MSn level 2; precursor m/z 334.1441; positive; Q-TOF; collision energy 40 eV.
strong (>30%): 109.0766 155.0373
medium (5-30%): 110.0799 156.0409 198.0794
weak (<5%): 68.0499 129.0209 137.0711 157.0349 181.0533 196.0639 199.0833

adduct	[M+H]+
candidate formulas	C16H20ClN5O (+3.6 ppm), C14H24NO6P (+8.1 ppm), C9H16F5N7O (+9.5 ppm); 55 CHNOPSFCl formulas within 10 ppm
formula	C16H20ClN5O
smiles	Cc1n[nH]c(C)c1CC(=O)N1CCN(c2ncccc2Cl)CC1
